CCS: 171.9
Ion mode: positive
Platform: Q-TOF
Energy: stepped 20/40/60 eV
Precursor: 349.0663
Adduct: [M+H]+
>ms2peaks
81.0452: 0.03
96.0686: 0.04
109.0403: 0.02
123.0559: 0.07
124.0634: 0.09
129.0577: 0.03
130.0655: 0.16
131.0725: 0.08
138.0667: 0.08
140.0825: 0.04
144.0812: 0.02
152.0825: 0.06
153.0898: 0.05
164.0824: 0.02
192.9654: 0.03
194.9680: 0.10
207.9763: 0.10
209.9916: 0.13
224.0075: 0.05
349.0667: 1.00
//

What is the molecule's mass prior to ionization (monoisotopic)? 348.0586. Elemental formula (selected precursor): C15H18BrN4O+. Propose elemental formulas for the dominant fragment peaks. 209.9916 C9H9BrN+, 207.9763 C9H7BrN+, 194.9680 C8H6BrN+, 138.0667 C6H8N3O+, 131.0725 C9H9N+, 130.0655 C9H8N+, 124.0634 C6H8N2O+, 123.0559 C6H7N2O+. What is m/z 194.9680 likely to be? C8H6BrN+. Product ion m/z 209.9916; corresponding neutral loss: C6H9N3O. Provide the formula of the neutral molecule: C15H17BrN4O. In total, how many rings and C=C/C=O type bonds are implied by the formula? 9. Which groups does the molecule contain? methoxy, aniline nitrogen, pyridine, pyrrolidine, pyrimidine, aryl bromide. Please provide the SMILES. c1(C2CCCN2c2cc(C)nc(OC)n2)cncc(Br)c1.
